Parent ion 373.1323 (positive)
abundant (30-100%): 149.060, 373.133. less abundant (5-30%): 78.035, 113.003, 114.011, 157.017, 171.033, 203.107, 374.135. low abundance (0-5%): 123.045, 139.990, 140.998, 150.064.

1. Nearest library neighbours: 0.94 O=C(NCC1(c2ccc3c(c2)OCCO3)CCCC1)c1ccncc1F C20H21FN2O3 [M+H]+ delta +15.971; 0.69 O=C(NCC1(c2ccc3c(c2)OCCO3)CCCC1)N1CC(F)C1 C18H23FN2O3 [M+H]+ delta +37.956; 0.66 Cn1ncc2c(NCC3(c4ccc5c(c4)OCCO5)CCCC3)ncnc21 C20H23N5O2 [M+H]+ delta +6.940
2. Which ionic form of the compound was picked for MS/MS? [M+H]+
3. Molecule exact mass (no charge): 372.1241
4. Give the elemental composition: C20H21ClN2O3
5. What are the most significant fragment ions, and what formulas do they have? 157.017 C6H6ClN2O+; 149.060 C9H9O2+; 114.011 C5H5ClN+
6. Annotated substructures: amide; benzene ring; pyridine; aryl chloride
7. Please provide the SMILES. O=C(NCC1(c2ccc3c(c2)OCCO3)CCCC1)c1ccncc1Cl
8. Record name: 3-chloro-N-{[1-(2,3-dihydro-1,4-benzodioxin-6-yl)cyclopentyl]methyl}pyridine-4-carboxamide
9. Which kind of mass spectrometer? Bruker timsTOF Pro 2
10. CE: stepped 20/40/60 eV
11. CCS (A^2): 192.8
